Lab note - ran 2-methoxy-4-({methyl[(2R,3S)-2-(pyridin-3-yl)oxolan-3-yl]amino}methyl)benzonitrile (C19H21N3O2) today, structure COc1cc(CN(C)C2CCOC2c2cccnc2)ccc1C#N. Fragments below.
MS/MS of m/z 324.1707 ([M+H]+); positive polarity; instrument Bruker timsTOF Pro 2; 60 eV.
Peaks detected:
m/z (Th)  INTENSITY
-------------------
77.039    89
80.051    180
89.039    150
91.055    104
92.051    77
93.058    242
103.042   49
105.034   39
108.045   91
110.061   999
116.050   154
118.066   81
119.050   20
130.066   27
131.037   23
146.061   444
